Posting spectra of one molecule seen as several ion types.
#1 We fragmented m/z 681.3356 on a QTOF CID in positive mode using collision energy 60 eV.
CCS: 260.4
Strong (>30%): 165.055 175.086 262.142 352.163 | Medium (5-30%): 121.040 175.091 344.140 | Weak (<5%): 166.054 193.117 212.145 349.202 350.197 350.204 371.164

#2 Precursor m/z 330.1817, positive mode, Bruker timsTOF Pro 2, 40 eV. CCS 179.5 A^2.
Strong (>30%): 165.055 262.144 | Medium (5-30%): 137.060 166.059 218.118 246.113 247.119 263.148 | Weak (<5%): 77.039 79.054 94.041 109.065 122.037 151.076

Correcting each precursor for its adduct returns 329.1732 from 681.3356 as [2M+Na]+, 329.1744 from 330.1817 as [M+H]+.
What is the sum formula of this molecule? C18H23N3O3. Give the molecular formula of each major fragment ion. from the [2M+Na]+ precursor, 352.163 C18H23N3NaO3+; 175.086 C10H11N2O+; 165.055 C9H9O3+; 121.040 C6H5N2O+. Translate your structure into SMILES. COc1ccc(C(=O)N2CCCCC2Cn2cccn2)cc1OC. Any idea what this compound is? 1-(3,4-dimethoxybenzoyl)-2-[(1H-pyrazol-1-yl)methyl]piperidine.
